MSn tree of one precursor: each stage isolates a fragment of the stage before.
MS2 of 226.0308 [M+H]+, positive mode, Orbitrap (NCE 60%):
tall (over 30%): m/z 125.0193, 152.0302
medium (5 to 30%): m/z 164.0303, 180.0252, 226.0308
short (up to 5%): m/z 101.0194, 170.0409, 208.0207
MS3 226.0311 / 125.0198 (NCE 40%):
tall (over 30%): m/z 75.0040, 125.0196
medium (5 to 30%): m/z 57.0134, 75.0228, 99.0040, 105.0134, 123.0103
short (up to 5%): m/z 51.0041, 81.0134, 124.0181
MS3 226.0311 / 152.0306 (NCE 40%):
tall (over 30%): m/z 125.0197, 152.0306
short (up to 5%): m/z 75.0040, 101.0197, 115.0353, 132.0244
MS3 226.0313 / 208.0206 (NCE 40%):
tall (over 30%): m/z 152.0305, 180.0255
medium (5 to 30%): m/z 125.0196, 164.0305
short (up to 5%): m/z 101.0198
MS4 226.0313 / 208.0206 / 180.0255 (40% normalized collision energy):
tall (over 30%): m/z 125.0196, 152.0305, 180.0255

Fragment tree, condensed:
C10H6F2NO3+, minus C2H2O3 gives C8H4F2N+
C10H6F2NO3+, minus H2O gives C10H4F2NO2+, minus CO gives C9H4F2NO+
What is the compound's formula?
C10H5F2NO3
SMILES:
C(=O)(O)c1c[nH]c2cc(F)c(F)cc2c1=O
Name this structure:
6,7-difluoro-4-oxo-1,4-dihydroquinoline-3-carboxylic acid
